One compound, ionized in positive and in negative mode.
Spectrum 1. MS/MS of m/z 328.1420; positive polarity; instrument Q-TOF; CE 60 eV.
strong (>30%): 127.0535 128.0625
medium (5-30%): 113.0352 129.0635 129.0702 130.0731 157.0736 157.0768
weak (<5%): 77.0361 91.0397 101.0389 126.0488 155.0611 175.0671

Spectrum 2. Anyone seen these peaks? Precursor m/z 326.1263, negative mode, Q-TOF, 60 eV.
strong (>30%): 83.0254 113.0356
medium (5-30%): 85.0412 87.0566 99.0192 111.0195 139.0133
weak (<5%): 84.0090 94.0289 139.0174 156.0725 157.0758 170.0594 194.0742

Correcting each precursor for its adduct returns 327.1347 from 328.1420 as [M+H]+, 327.1336 from 326.1263 as [M-H]-.
formula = C16H17N5O3
fragments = from the [M-H]- precursor, 113.0356 C4H5N2O2-; 111.0195 C4H3N2O2-; 87.0566 C3H7N2O-; 85.0412 C3H5N2O-; 83.0254 C3H3N2O-
smiles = CN(Cc1cc(-c2ccccc2)[nH]n1)C(=O)CN1C(=O)CNC1=O
